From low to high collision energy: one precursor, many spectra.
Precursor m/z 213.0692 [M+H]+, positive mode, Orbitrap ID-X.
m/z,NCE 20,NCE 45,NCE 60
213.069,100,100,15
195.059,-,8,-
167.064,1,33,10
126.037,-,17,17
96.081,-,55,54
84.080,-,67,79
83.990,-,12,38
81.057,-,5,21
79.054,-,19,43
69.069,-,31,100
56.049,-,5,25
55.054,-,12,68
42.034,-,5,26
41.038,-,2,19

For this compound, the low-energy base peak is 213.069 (C9H13N2O2S+) and the high-energy base peak is 69.069 (C5H9+).
Product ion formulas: 167.064 C8H11N2S+, 84.080 C5H10N+, 83.990 C3H2NS+, 69.069 C5H9+, 56.049 C3H6N+, 55.054 C4H7+, 42.034 C2H4N+, 41.038 C3H5+. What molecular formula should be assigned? C9H12N2O2S. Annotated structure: O=C(O)c1csc(N2CCCCC2)n1.
